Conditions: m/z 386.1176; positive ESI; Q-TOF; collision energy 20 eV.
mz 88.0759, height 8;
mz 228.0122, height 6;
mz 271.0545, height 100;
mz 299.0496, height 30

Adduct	[M+H]+
Formula	C19H19N3O4S
Fragments	299.0496 C15H11N2O3S+; 271.0545 C14H11N2O2S+; 228.0122 C12H6NO2S+; 88.0759 C4H10NO+
Smiles	CC(NC(=O)c1csc(-c2cc3ccccc3o2)n1)C(=O)N1CCOCC1
